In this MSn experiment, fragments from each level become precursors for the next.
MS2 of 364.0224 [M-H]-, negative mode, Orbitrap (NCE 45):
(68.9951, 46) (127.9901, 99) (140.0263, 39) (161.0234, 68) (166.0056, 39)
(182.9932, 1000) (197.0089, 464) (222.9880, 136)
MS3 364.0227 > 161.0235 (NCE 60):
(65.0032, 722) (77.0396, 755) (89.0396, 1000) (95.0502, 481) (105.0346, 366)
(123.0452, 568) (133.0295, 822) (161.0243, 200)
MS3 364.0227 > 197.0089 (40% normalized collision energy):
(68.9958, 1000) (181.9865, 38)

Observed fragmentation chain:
C14H11Cl2F3N3O- -(C8H6ClNO)-> C6H5ClF3N2-
1. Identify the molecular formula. C14H12Cl2F3N3O
2. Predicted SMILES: O=C(Cn1nc(C(F)(F)F)c(Cl)c1C)Nc1cccc(C)c1Cl
3. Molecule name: N-(2-chloro-3-methylphenyl)-2-[4-chloro-5-methyl-3-(trifluoromethyl)-1H-pyrazol-1-yl]acetamide
